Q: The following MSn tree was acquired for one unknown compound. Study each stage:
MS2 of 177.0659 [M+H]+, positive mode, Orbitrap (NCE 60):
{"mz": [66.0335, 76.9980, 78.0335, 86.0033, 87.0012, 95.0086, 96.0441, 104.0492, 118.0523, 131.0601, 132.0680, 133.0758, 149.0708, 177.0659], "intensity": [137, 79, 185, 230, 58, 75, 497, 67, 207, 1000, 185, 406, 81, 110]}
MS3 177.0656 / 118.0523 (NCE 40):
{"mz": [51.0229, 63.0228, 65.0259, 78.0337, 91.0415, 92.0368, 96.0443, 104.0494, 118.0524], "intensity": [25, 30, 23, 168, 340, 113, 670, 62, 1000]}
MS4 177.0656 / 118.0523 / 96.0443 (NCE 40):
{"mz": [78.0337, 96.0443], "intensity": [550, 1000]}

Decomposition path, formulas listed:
C9H9N2O2+, minus C2H3O2 gives C7H6N2+
FORMULA: C9H8N2O2
NAME: 3-METHYLIMIDAZO[1,2-A]PYRIDINE-7-CARBOXYLIC ACID
SMILES: Cc1cnc2cc(C(=O)O)ccn12
